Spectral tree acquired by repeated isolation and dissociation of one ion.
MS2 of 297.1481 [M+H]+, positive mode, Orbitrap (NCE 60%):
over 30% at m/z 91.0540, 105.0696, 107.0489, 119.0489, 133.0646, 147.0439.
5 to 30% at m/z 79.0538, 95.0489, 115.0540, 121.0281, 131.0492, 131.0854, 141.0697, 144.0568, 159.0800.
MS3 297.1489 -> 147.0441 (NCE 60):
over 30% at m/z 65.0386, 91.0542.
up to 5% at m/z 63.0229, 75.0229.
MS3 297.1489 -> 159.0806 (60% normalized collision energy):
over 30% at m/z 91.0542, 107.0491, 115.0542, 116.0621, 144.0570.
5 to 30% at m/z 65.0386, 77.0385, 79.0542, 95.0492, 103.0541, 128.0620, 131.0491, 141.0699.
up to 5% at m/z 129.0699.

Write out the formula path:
C19H21O3+ -(C10H14O)-> C9H7O2+
C19H21O3+ -(C8H10O2)-> C11H11O+
Top-ranked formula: C19H20O3. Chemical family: Diarylheptanoids / Linear diarylheptanoids. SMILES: O=C(C=Cc1ccc(O)cc1)CCCCc1ccc(O)cc1.
